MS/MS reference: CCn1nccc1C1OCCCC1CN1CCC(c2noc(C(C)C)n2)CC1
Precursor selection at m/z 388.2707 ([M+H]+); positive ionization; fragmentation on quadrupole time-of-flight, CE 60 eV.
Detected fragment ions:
{"Mz": [81.046, 94.066, 95.061, 96.082, 97.041, 97.076, 109.077, 121.077, 123.093, 125.071, 137.108, 138.103, 165.103, 208.145],
 "height": [2, 3, 3, 22, 3, 2, 5, 3, 5, 3, 4, 5, 100, 43],
 "assignment": ["C4H5N2+", "C6H8N+", "C5H7N2+", "C6H10N+", "C4H5N2O+", "C5H9N2+", "C6H9N2+", "C7H9N2+", "C7H11N2+", "C6H9N2O+", "C8H13N2+", "C7H12N3+", "C9H13N2O+", "C11H18N3O+"]}
CCS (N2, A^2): 197.6
